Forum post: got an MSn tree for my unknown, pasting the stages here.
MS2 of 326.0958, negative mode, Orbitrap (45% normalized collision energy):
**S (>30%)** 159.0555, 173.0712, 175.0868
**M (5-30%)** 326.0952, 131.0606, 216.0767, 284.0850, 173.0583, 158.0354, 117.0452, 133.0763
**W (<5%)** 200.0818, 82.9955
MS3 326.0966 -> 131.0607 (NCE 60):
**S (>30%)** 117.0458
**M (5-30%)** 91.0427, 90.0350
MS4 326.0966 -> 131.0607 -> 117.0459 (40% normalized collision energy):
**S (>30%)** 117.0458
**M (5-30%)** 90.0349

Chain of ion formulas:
C17H16N3O2S- -(C9H9NO2S)-> C8H7N2- -(CH2)-> C7H5N2-
Precursor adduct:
[M-H]-
So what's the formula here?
C17H17N3O2S
Inferred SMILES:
CC(=O)Nc1ccc(C2=NN(C(C)=O)C(c3cccs3)C2)cc1
